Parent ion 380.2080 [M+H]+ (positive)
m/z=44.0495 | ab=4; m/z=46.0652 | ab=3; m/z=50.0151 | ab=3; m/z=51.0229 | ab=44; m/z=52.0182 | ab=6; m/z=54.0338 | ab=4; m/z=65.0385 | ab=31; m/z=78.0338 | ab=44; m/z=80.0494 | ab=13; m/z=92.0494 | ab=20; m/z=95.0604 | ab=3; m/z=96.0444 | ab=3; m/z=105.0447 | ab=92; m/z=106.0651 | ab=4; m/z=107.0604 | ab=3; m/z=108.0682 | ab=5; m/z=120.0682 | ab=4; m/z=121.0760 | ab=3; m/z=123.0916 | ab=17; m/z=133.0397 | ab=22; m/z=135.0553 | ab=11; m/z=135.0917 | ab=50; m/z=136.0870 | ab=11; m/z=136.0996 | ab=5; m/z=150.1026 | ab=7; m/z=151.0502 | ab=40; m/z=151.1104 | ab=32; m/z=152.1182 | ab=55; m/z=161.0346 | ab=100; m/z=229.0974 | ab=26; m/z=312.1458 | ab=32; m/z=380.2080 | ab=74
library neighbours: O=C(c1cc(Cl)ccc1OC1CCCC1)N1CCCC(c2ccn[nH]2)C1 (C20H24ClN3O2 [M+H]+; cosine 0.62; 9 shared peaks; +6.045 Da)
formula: C21H25N5O2
precursor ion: C21H26N5O2+
groups: amide, benzene ring, pyridine, imidazole
smiles: CN(C)c1cc(CNC(=O)c2ccc3c(c2)[nH]c(=O)n3C2CCCC2)ccn1
instrument: Orbitrap ID-X, MSn scans merged into one pseudo-MS2
collision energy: merged NCE 20/40/45/60
